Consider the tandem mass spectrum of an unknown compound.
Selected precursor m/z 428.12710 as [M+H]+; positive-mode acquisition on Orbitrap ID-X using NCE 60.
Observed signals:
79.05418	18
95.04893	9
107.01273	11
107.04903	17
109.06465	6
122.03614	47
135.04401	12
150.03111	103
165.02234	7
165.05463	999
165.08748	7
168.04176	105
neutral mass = 427.1202
formula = C21H21N3O5S
rdbe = 13
groups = amide, sulfone, methoxy, benzene ring
smiles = CCS(=O)(=O)c1ccc(-c2ccc(NC(=O)c3c(OC)cccc3OC)cc2)nn1
